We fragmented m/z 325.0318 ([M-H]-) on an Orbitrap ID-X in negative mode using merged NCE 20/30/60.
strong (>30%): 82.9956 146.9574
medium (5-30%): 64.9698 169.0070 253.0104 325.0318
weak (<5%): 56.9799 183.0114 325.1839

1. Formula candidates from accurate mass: C18H8F2O4 (0.0 ppm), C13H14N2O4S2 (-1.3 ppm), C12H10N2O9 (+1.4 ppm), C7H13F3N2O7S (-1.5 ppm), C10H15O10P (-3.7 ppm); 54 CHNOPSFCl formulas within 5 ppm
2. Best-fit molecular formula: C13H14N2O4S2
3. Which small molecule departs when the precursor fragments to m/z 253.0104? C3H4O2
4. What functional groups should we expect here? carboxylic acid; sulfonamide; pyridine; thiophene
5. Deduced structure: CC(C(=O)O)N(Cc1cccnc1)S(=O)(=O)c1ccsc1
